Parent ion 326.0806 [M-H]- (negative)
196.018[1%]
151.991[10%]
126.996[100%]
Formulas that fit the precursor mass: C15H18ClNO5 (+1.6 ppm), C11H11F2N7O3 (-3.9 ppm), C10H19Cl2F4N3 (-4.1 ppm), C16H16F3NOS (-7.9 ppm); 68 CHNOPSFCl formulas within 10 ppm
Based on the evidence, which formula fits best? C15H18ClNO5
Annotated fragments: 151.991 C7H3ClNO-, 126.996 C6H4ClO-
Calc. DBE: 7
Assigned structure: CC(C)Oc1ccc(Cl)cc1C(=O)N1CCOC(C(=O)O)C1
Compound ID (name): 4-[5-chloro-2-(propan-2-yloxy)benzoyl]morpholine-2-carboxylic acid
Instrument: Bruker timsTOF Pro 2
Collision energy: 60 eV
CCS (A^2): 171.5
